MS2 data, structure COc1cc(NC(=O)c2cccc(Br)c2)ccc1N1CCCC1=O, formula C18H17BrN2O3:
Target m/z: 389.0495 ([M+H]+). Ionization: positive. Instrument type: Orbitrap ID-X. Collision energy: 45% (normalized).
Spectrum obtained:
abundant: 182.944, 389.049
less abundant: 69.033, 190.086, 317.999, 319.007, 320.015, 321.023, 333.023, 371.038, 374.026
low abundance: 208.097
